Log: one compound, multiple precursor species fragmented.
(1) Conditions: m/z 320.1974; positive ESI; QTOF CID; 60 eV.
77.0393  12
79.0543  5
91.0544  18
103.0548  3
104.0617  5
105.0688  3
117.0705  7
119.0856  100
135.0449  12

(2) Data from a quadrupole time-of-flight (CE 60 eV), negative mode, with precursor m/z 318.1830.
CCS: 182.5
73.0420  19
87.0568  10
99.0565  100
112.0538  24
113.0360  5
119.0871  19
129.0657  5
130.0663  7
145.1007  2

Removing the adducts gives 319.1901 from 320.1974 as [M+H]+, 319.1903 from 318.1830 as [M-H]-.
{"formula": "C17H25N3O3", "fragments": "from the [M-H]- precursor, 119.0871 C9H11-; 112.0538 C4H6N3O-; 99.0565 C4H7N2O-; 87.0568 C3H7N2O-; 73.0420 C2H5N2O-", "smiles": "Cc1ccc(CC(C)NC(=O)CNC(=O)CNC(C)=O)c(C)c1", "name": "N-({[1-(2,4-dimethylphenyl)propan-2-yl]carbamoyl}methyl)-2-acetamidoacetamide"}
